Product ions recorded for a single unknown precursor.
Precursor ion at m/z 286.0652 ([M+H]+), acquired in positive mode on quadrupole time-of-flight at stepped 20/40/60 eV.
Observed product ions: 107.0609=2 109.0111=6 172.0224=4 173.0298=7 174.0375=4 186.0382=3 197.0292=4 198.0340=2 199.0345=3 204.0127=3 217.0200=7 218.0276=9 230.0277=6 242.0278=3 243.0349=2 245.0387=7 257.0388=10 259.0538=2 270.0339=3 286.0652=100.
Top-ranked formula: C14H11N3O2S
SMILES: C(=Cc1nc2ccc(C(=O)O)cc2s1)c1ccnn1C
